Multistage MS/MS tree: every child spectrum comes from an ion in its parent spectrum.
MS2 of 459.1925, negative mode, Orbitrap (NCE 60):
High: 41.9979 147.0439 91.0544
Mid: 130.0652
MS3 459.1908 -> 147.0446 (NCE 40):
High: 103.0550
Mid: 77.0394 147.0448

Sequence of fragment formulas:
C27H27N2O5- -(C18H20N2O3)-> C9H7O2-
Adduct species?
[M-H]-
State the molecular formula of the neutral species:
C27H28N2O5
Class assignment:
Carboxylic acids and derivatives
Elucidated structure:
COc1cc2c(cc1OC)C(c1ccccc1)N(C(=O)NC(Cc1ccccc1)C(=O)O)CC2
